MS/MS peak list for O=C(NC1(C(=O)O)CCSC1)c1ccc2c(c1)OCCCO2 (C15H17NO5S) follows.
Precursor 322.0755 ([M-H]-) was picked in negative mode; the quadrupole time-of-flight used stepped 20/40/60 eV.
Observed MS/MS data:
232.0976  100 <C13H14NO3-> | 322.0748  14 <C15H16NO5S-> | 191.0710  14 | 149.0607  7 <C9H9O2-> | 173.0478  3 | 278.0852  2 <C14H16NO3S->
CCS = 182.6
